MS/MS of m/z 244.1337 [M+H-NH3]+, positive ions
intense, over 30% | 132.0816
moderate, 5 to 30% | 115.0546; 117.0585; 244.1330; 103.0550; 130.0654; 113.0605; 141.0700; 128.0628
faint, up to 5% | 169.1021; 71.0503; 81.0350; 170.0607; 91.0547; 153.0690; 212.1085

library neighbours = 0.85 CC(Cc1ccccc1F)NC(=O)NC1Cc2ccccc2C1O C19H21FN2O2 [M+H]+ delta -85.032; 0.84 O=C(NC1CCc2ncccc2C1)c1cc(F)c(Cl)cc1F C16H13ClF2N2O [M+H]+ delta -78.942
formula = C15H20N2O2
fragments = 132.0816 C9H10N+; 130.0654 C9H8N+; 117.0585 C8H7N+; 115.0546 C9H7+; 103.0550 C8H7+
diagnostic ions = 91.0547 = benzyl/tropylium
smiles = C1(NC(=O)C2CC(OC)C2)Cc2ccccc2C1N
instrument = Bruker timsTOF Pro 2
collision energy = 20/40/60 eV combined
ccs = 153.4
